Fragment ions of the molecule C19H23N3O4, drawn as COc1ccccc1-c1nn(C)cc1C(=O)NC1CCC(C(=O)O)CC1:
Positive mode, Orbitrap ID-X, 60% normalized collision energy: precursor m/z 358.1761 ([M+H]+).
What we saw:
200.0579, 100 <C11H8N2O2+>; 174.0788, 28 <C10H10N2O+>; 215.0816, 25 <C12H11N2O2+>; 81.0698, 23 <C6H9+>; 187.0866, 13 <C11H11N2O+>; 146.0600, 11
189.1023, 9 <C11H13N2O+>; 118.0650, 8 <C8H8N+>; 160.0759, 5; 159.0916, 5 <C10H11N2+>; 79.0541, 4 <C6H7+>; 170.0602, 3 <C11H8NO+>
131.0491, 3; 172.0635, 3 <C10H8N2O+>; 115.0543, 3; 42.0338, 2 <C2H4N+>
